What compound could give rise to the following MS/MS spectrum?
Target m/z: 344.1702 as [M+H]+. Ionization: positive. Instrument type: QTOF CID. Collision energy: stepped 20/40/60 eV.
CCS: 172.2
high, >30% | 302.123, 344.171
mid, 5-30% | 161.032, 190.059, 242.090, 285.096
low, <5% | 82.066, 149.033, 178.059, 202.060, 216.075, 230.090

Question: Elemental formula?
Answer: C15H20F3N5O
Question: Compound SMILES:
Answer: C12CCN(c3cc(C(F)(F)F)nc(C)n3)CC1NC(=O)N2C(C)C
